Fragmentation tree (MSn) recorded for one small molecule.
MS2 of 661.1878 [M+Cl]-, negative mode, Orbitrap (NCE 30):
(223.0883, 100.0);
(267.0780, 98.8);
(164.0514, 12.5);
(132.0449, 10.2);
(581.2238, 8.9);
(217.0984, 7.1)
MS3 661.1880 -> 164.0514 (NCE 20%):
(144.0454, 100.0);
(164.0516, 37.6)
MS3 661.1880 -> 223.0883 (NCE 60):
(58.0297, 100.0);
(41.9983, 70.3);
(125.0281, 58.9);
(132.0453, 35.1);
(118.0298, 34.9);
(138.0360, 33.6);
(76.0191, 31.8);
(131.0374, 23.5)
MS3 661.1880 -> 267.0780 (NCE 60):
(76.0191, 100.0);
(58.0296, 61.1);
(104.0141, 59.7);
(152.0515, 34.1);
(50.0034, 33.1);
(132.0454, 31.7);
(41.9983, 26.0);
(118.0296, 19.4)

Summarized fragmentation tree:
C31H32ClF2N4O8- -(C22H25ClFN3O7)-> C9H7FNO-
C31H32ClF2N4O8- -(C20H20ClFN2O6)-> C11H12FN2O2-
C31H32ClF2N4O8- -(C16H21ClF2N2O5)-> C15H11N2O3-
Suggest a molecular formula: C31H32F2N4O8. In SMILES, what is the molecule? OC(=O)c1cn(C2CC2)c2cc(N3CCC(O)(COc4ccc(N5CC(CNC(C)=O)OC5=O)cc4F)CC3)c(F)cc2c1=O.
